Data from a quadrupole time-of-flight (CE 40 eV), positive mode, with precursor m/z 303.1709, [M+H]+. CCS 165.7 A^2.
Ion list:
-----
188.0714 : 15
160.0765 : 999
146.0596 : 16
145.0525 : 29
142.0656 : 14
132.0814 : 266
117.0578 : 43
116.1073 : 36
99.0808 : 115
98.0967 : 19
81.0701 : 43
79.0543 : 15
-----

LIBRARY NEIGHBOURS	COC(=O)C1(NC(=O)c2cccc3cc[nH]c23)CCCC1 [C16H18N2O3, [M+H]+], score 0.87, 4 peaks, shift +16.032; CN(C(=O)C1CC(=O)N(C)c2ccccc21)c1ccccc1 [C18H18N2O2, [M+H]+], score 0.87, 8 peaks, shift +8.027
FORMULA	C17H22N2O3
PRECURSOR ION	C17H23N2O3+
FRAGMENTS	160.0765 C10H10NO+; 132.0814 C9H10N+; 117.0578 C8H7N+; 116.1073 C6H14NO+; 99.0808 C6H11O+; 81.0701 C6H9+
GROUPS	amide, lactam, benzene ring
SMILES	CC(NC(=O)C1CC(=O)N(C)c2ccccc21)C1CCCO1
